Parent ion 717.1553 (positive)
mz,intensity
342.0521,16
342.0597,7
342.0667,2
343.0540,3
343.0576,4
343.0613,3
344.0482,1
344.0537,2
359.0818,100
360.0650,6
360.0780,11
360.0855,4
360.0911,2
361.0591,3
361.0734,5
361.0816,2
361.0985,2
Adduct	[2M+H]+
Neutral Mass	358.0736
Formula	C16H14N4O4S
Precursor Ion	C32H29N8O8S2+
Instrument	Bruker timsTOF Pro 2
Collision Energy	20 eV
Ccs	239.5
